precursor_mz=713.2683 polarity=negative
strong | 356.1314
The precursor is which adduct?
[2M-H]-
Calc. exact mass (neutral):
357.1376
Identify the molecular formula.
C20H20FNO4
Instrument:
Bruker timsTOF Pro 2
Energy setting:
20 eV
CCS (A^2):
261.3
